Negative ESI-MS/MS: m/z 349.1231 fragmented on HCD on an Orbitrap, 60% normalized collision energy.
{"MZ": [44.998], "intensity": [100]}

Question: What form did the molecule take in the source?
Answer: [M+HCOO]-
Question: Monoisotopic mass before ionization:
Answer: 304.1245
Question: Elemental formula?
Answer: C16H20N2O2S
Question: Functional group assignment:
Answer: alcohol, urea, benzene ring, thiophene
Question: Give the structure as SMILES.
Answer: O=C(NCCc1ccccc1)NCCC(O)c1ccsc1
